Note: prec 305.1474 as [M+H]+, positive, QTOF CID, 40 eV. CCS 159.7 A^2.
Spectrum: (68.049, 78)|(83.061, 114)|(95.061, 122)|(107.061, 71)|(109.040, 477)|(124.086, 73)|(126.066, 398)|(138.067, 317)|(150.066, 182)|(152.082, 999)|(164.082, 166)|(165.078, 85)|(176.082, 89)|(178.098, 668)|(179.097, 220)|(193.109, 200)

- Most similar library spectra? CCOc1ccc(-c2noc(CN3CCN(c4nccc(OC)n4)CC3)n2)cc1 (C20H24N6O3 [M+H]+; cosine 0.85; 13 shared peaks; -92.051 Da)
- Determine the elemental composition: C12H16N8O2
- Annotation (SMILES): COc1ccnc(N2CCN(C(=O)Cn3cnnn3)CC2)n1
